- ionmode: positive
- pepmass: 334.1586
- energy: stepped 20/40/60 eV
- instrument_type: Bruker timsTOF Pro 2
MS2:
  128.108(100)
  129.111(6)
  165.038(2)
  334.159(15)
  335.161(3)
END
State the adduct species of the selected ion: [M+H]+
Which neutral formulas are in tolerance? C8H25FN7O2PS (+0.3 ppm), C17H23N3O2S (+0.7 ppm), C15H25FNO4P (+2.4 ppm), C12H21ClFN7O (+9.9 ppm); 46 CHNOPSFCl formulas within 10 ppm
Neutral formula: C17H23N3O2S
Elemental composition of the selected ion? C17H24N3O2S+
Determine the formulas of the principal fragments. 128.108 C7H14NO+
What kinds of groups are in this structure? alcohol, tertiary amine, thiophene
Annotation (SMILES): CN(Cc1nnc(-c2cc3c(s2)CCCC3)o1)CC1CC(O)C1
